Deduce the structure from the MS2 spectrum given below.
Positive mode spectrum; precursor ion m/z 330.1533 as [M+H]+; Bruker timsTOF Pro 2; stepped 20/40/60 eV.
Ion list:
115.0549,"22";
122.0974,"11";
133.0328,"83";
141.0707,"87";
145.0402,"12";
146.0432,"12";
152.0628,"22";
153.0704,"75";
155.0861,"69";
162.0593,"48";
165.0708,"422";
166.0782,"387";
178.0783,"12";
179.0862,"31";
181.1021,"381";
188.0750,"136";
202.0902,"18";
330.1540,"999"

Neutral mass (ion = [M+H]+): 330.1533 - 1.0073 = 329.1460 Da.
41 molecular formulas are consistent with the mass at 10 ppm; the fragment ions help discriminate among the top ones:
C17H17F2N5 +2.5 ppm, 98%
C19H23NO2S +3.3 ppm, 99%
C12H20FN7OS +7.9 ppm, 95%
C19H23NO2S and C17H17F2N5 explain the fragments about equally well. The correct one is C19H23NO2S (+3.3 ppm, RDBE 9).
Annotated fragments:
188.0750 C8H14NO2S+, loss of C11H10
181.1021 C14H13+, loss of C5H11NO2S
166.0782 C13H10+, loss of C6H14NO2S
165.0708 C13H9+, loss of C6H15NO2S
153.0704 C12H9+, loss of C7H15NO2S
141.0707 C11H9+, loss of C8H15NO2S
133.0328 C5H9O2S+, loss of C14H15N
Substructure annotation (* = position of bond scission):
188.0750 *CCCN(*)CC1CCS(=O)(=O)C1
181.1021 *CCCC(*)c1cccc2ccccc12
166.0782 *CCC(*)c1cccc2ccccc12
165.0708 *CCC(*)c1cccc2ccccc12
The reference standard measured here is 3-{[2-(naphthalen-1-yl)pyrrolidin-1-yl]methyl}-1lambda6-thiolane-1,1-dione, C19H23NO2S, O=S1(=O)CCC(CN2CCCC2c2cccc3ccccc23)C1.
